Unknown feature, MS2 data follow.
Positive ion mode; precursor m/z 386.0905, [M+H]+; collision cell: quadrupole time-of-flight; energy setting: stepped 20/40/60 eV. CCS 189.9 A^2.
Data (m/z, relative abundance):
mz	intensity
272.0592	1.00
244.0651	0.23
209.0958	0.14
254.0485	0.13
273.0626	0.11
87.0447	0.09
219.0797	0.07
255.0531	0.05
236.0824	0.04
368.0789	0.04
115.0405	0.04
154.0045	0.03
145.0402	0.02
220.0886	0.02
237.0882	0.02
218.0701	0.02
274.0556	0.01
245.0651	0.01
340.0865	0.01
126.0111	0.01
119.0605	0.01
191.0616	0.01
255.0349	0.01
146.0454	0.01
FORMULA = C19H16ClN3O4
NAME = 4-{[5-chloro-2-(3-hydroxyquinoxalin-2-yl)phenyl]carbamoyl}butanoic acid
SMILES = OC(=O)CCCC(=O)Nc1cc(Cl)ccc1-c1nc2ccccc2nc1O
